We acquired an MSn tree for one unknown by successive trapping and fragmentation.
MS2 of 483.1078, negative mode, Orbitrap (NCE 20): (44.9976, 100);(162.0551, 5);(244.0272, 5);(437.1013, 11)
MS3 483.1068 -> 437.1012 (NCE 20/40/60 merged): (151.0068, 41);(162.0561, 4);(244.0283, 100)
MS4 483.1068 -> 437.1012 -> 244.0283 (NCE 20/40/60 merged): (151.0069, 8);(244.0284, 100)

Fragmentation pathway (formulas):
C23H20ClN4O6- -(CH2O2)-> C22H18ClN4O4- -(C10H11NO3)-> C12H7ClN3O-
Q: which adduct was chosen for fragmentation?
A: [M+HCOO]-
Q: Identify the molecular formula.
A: C22H19ClN4O4
Q: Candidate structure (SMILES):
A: COc1cc(CNc2ccc(Cl)c(-c3nc4ncccc4o3)c2)ccc1OCC(N)=O
Q: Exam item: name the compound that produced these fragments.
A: 2-{4-[(4-chloro-3-[1,3]oxazolo[4,5-b]pyridin-2-ylanilino)methyl]-2-methoxyphenoxy}acetamide
